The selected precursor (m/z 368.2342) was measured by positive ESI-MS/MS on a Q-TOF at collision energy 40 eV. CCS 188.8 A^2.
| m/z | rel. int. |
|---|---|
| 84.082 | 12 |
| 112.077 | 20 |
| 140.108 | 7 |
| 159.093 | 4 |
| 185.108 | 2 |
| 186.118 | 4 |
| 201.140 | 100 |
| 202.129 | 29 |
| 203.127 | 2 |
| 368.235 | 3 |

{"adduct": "[M+H]+", "neutral_mass": "367.2260", "precursor_ion": "C22H30N3O2+", "fragments": "201.140 C13H17N2+; 186.118 C12H14N2+; 159.093 C10H11N2+; 140.108 C8H14NO+; 112.077 C6H10NO+; 84.082 C5H10N+", "diagnostic_ions": "84.082 = tetrahydropyridinium (piperidine type)", "formula": "C22H29N3O2", "rdbe": "10", "groups": "amide; benzene ring; pyridine; piperidine", "smiles": "N(C(=O)C1CCCN(C(=O)CC)C1)c1c(C(C)C)c(C)nc2ccccc12"}
